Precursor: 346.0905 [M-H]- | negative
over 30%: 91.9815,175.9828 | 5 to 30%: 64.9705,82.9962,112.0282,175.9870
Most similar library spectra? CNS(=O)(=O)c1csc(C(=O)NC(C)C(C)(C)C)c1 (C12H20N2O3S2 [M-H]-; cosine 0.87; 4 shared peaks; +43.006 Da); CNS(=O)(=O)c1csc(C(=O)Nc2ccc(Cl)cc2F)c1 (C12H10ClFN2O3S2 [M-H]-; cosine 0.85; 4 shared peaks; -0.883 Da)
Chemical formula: C13H21N3O4S2
What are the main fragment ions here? 91.9815 CH2NO2S-, 82.9962 C4H3S-, 64.9705 HO2S-
Structure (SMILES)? CNS(=O)(=O)c1csc(C(=O)NC2CCN(CCOC)C2)c1
Instrument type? Bruker timsTOF Pro 2
CE: 40 eV
Collision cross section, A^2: 185.4
